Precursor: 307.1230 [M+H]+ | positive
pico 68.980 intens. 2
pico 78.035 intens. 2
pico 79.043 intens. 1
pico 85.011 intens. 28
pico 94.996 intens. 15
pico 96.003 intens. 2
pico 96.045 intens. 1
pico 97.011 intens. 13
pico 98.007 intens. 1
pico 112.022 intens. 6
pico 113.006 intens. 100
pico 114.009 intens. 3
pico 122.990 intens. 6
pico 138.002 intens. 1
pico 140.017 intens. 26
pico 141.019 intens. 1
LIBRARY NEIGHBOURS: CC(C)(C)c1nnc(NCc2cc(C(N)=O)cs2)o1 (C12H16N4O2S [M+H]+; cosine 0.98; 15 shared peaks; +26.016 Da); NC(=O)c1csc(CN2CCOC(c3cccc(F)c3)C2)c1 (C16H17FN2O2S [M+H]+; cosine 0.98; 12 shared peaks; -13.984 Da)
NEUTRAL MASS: 306.1150
FORMULA: C14H18N4O2S
FRAGMENTS: 140.017 C6H6NOS+; 113.006 C5H5OS+; 97.011 C5H5S+; 94.996 C5H3S+; 85.011 C4H5S+
SMILES: NC(=O)c1csc(CNc2nnc(CC3CCCC3)o2)c1
NAME: 5-({[5-(cyclopentylmethyl)-1,3,4-oxadiazol-2-yl]amino}methyl)thiophene-3-carboxamide
INSTRUMENT: Bruker timsTOF Pro 2
COLLISION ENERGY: 60 eV
CCS: 177.6
